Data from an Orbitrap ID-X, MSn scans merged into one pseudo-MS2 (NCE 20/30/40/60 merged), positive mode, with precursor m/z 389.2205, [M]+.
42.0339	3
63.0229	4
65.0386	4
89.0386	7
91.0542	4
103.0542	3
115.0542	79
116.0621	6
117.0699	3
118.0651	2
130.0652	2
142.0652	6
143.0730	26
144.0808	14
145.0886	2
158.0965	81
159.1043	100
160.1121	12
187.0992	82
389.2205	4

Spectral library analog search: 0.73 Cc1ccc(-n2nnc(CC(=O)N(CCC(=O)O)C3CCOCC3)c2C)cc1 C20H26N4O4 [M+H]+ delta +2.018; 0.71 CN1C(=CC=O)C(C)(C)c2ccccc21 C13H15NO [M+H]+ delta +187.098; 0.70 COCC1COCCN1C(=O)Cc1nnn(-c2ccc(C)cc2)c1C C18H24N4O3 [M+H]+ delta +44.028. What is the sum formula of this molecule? C23H27N5O. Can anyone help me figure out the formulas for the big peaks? 187.0992 C12H13NO+; 159.1043 C11H13N+; 158.0965 C11H12N+. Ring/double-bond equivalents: 13. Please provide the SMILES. CN(C)c1ccc(C2(C(=O)N3CCCC(c4nnc5ccccn45)C3)CC2)cc1.
